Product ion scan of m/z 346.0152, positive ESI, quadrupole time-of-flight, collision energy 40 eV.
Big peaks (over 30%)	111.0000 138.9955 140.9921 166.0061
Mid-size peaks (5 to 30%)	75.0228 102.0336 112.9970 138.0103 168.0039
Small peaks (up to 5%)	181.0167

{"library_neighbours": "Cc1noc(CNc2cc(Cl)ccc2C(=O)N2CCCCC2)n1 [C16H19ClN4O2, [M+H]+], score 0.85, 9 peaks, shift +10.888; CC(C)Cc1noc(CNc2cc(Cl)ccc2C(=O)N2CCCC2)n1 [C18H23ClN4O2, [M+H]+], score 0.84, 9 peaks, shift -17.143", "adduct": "[M+H-NH3]+", "formula": "C16H12Cl2N4O2", "smiles": "NC(=O)c1ccc(Cl)cc1NCc1noc(-c2cccc(Cl)c2)n1"}
